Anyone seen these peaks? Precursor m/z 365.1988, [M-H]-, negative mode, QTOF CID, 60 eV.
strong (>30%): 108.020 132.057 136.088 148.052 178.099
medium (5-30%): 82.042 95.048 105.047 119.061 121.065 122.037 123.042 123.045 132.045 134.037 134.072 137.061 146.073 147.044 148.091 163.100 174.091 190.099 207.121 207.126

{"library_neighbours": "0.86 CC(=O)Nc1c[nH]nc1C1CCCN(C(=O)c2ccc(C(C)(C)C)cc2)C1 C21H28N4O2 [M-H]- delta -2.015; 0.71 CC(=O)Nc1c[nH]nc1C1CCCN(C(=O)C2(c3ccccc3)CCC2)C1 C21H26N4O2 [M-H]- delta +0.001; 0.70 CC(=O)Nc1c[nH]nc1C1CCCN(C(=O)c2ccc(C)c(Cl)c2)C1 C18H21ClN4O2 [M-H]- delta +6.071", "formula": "C21H26N4O2", "smiles": "CC(=O)Nc1c[nH]nc1C1CCCN(C(=O)c2ccc3c(c2)CCCC3)C1"}
